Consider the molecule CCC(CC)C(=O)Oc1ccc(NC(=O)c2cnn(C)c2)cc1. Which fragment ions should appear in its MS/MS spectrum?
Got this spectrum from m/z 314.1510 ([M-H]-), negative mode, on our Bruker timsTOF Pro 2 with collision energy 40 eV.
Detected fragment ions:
215.0692:44[C13H11O3-] 214.0614:44[C11H8N3O2-] 199.0393:3[C12H7O3-] 171.0539:3 134.0255:18[C7H4NO2-] 107.0374:100[C6H5NO-] 81.0457:23[C4H5N2-]
Ion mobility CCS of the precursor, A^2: 188.3
